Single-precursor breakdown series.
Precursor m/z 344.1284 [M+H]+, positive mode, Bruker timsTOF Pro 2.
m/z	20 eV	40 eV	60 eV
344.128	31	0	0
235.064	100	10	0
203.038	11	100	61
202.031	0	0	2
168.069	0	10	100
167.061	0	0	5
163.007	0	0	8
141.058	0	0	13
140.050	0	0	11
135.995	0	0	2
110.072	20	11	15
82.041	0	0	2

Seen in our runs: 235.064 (C12H12ClN2O+) tops the low-energy scan, 168.069 (C11H8N2+) tops the high-energy scan.
Question: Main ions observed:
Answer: 235.064 C12H12ClN2O+; 203.038 C11H8ClN2+; 168.069 C11H8N2+; 110.072 C5H8N3+
Question: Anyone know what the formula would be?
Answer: C17H18ClN5O
Question: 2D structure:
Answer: COC1CC(c2nnc3n2CCC3)N(c2ccc(C#N)c(Cl)c2)C1
